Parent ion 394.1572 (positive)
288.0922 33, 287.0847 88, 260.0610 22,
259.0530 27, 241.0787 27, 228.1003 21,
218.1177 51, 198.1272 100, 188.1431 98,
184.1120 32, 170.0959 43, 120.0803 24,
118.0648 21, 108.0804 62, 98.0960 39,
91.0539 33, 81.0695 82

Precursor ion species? [M+H]+. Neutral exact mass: 393.1511. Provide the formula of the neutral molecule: C22H23N3O2S. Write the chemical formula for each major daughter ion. 288.0922 C15H16N2O2S+; 287.0847 C15H15N2O2S+; 218.1177 C13H16NO2+; 184.1120 C13H14N+; 108.0804 C7H10N+; 98.0960 C6H12N+; 91.0539 C7H7+; 81.0695 C6H9+. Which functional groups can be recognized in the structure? carboxylic acid; aniline nitrogen; benzene ring. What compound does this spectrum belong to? 3-{4-[(3-methylphenyl)imino]-2-thioxo-1,3-diazaspiro[4.5]dec-1-yl}benzoic acid. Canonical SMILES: Cc1cccc(NC2=NC(=S)N(c3cccc(C(=O)O)c3)C23CCCCC3)c1. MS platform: Orbitrap ID-X. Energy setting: NCE 60%.
